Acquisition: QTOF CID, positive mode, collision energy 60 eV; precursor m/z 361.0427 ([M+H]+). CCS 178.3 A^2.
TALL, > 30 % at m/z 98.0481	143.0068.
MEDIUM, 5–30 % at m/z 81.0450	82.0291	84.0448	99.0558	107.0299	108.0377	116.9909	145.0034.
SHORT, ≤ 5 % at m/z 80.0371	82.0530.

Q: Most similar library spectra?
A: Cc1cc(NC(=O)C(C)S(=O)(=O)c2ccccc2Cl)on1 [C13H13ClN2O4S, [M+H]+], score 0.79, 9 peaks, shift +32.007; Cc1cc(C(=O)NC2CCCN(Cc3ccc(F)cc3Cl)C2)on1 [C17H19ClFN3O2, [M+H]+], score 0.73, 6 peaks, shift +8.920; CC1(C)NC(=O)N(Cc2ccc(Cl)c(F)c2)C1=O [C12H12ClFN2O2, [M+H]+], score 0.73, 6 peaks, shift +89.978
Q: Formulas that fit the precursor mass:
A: C14H14ClFN2O4S (+2.1 ppm), C11H12N4O8S (-6.0 ppm), C11H18ClFN2O4S2 (-7.3 ppm), C19H8N2O6 (-7.8 ppm); 168 CHNOPSFCl formulas within 10 ppm
Q: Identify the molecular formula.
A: C14H14ClFN2O4S
Q: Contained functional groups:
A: amide, sulfone, benzene ring, aryl fluoride, aryl chloride
Q: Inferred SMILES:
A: Cc1cc(NC(=O)C(C)S(=O)(=O)Cc2c(F)cccc2Cl)on1
